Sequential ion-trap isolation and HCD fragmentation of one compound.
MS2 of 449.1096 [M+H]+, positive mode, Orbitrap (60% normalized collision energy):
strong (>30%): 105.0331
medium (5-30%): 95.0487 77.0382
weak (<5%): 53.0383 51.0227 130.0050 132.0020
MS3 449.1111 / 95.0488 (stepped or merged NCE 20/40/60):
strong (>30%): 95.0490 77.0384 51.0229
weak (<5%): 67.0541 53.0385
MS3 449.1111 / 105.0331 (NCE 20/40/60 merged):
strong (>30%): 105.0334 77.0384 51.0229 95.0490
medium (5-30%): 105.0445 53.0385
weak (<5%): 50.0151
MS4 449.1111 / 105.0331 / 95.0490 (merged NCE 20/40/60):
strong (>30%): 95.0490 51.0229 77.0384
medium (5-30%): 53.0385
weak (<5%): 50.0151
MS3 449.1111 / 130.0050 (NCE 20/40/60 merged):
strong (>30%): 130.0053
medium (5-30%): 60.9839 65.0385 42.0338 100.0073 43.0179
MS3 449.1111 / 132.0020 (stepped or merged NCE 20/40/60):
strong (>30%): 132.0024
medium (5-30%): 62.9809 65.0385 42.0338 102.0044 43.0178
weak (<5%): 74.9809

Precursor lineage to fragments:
C23H21N4O2S2+, minus C17H14N4OS2 gives C6H7O+
C23H21N4O2S2+, minus C16H16N4OS2 gives C7H5O+
Q: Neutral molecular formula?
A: C23H20N4O2S2
Q: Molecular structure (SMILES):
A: COc1ccc(-c2c(C)sc(=NC(=O)c3ccccc3)n2-c2cnc(SC)nc2)cc1
